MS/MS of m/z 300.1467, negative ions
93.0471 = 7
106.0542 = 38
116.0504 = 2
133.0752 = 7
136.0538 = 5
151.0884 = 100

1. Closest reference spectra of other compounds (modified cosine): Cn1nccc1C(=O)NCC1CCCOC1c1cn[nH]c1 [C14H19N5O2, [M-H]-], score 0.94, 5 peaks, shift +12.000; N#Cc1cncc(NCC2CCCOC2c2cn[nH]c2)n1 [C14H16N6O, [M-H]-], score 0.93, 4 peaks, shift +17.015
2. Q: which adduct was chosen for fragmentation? [M-H]-
3. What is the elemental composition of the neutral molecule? C15H19N5O2
4. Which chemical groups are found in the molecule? amide, pyrazole, pyrimidine
5. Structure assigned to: 4-methyl-N-{[(2R,3S)-2-(1H-pyrazol-4-yl)oxan-3-yl]methyl}pyrimidine-5-carboxamide
6. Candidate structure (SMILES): Cc1ncncc1C(=O)NCC1CCCOC1c1cn[nH]c1
7. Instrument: Bruker timsTOF Pro 2
8. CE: 40 eV
9. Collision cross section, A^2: 172.2
